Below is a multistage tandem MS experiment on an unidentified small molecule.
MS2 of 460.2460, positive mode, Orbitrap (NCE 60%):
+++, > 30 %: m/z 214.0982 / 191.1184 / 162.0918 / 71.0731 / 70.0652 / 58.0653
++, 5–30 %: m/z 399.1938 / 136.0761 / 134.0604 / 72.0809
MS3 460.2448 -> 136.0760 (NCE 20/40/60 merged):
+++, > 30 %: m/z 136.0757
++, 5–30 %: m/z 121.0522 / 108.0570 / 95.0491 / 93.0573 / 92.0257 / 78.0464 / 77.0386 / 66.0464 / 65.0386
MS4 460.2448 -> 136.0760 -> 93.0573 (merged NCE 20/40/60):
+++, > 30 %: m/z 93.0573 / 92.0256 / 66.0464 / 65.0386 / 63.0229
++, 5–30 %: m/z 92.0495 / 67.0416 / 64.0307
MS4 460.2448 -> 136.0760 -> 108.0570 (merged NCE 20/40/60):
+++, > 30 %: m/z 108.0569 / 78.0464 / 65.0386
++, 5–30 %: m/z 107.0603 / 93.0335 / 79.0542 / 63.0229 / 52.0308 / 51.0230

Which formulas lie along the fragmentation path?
C25H30N7O2+ -(C17H20N6O)-> C8H10NO+ -(C2H3O)-> C6H7N+
C25H30N7O2+ -(C17H20N6O)-> C8H10NO+ -(CH2N)-> C7H8O+
Adduct	[M+H]+
Formula	C25H29N7O2
Name	ERK5-IN-1
Smiles	COc1cc(N2CCN(C)CC2)ccc1Nc1ncc2c(n1)N(C)c1ccccc1C(=O)N2C
